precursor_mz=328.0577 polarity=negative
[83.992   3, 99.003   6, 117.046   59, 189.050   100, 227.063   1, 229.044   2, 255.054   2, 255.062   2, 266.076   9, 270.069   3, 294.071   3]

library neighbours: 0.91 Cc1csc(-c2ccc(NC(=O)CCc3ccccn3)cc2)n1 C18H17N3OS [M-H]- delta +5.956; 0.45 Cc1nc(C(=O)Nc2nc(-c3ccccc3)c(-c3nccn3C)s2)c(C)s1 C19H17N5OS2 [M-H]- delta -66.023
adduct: [M-H]-
candidate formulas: C14H17FNO3PS (-0.3 ppm), C16H15N3OS2 (-2.1 ppm), C13H16NO7P (-4.4 ppm), C12H16Cl2F3N3 (-7.2 ppm), C10H14ClF6NO2 (+9.9 ppm); 84 CHNOPSFCl formulas within 10 ppm
formula: C16H15N3OS2
precursor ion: C16H14N3OS2-
fragments: 189.050 C10H9N2S-
smiles: Cc1csc(-c2ccc(NC(=O)CCc3nccs3)cc2)n1
name: N-[4-(4-methyl-1,3-thiazol-2-yl)phenyl]-3-(1,3-thiazol-2-yl)propanamide
instrument: Bruker timsTOF Pro 2
collision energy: 40 eV
ccs: 183.9
